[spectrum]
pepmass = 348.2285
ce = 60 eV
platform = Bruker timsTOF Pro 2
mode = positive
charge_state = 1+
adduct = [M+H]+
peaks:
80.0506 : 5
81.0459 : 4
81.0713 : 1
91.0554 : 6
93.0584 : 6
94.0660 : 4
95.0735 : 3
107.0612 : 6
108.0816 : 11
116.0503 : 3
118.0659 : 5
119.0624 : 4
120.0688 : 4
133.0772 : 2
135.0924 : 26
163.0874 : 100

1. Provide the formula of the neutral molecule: C19H29N3O3
2. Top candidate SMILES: C1CN(C(=O)c2n[nH]c3c2CCCCC3)CCC1OCC1CCOC1
